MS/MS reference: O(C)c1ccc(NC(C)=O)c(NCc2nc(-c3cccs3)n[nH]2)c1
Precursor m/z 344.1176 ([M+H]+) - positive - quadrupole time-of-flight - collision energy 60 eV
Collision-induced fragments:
95.0609 28
110.0066 82
122.0609 33 C7H8NO+
123.0561 100
124.0766 60 C7H10NO+
138.0796 36
139.0870 24 C7H11N2O+
148.0641 40
Collision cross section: 176.7
